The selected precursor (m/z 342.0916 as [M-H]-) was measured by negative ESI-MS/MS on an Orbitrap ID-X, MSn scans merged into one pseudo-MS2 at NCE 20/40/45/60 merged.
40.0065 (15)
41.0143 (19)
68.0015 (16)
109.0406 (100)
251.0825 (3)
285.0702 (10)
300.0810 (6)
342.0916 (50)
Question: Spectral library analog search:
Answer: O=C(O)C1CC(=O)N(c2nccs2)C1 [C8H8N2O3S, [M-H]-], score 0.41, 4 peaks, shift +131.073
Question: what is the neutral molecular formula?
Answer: C17H17N3O3S
Question: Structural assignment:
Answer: Cc1sc(NC(=O)C2CC2)nc1-c1ccc2c(c1)N(C)C(=O)CO2
